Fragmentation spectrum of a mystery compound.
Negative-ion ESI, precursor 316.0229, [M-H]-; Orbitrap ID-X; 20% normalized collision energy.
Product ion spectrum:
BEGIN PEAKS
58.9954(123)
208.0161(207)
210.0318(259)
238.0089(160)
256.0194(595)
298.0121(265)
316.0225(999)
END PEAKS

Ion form [M-H]-; neutral M computed as 316.0229 + 1.0073 = 317.0302.
Taking C13H16ClNO2S2 from the 41 candidates at 5 ppm (-2.9 ppm error, RDBE 6).
Assign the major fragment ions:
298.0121 C13H13ClNOS2-, loss of water (H2O)
256.0194 C11H11ClNO2S-, loss of C2H4S
238.0089 C11H9ClNOS-, loss of C2H6OS
210.0318 C10H9ClNO2-, loss of C3H6S2
208.0161 C10H7ClNO2-, loss of C3H8S2
58.9954 C2H3S-, loss of C11H12ClNO2S
Fragment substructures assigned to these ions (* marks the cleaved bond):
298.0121 *C1(CNC(=O)c2cccc(Cl)c2)CSCCSC1
Formula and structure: C13H16ClNO2S2; C1(O)(CNC(=O)c2cccc(Cl)c2)CSCCSC1
